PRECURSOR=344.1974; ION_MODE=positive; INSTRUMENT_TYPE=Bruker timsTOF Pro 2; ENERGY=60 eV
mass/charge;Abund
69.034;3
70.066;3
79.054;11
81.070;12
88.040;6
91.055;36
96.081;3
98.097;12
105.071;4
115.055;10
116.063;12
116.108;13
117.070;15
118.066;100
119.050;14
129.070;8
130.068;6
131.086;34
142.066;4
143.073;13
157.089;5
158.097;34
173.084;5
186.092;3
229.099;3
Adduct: [M+H]+. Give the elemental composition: C19H25N3O3. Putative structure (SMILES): c1oc(-c2ccc(C)cc2)nc1CCNC(=O)N1CCCC(CO)C1.
